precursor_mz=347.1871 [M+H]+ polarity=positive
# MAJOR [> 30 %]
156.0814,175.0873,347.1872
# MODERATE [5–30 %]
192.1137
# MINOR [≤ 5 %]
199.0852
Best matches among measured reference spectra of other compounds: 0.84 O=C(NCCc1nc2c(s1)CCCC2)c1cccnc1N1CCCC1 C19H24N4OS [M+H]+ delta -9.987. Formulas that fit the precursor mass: C13H24ClFN8 (+0.5 ppm), C21H22N4O (+1.3 ppm), C15H29F3O3S (+2.5 ppm), C16H22F4N4 (+5.1 ppm); 44 CHNOPSFCl formulas within 10 ppm. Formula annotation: C21H22N4O. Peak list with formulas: 192.1137 C10H14N3O+; 175.0873 C10H11N2O+; 156.0814 C11H10N+. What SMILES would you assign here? O=C(NCCc1ccc2ccccc2n1)c1ccc(NCC2CC2)nc1. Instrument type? Bruker timsTOF Pro 2. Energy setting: 20 eV. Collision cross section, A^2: 193.2.
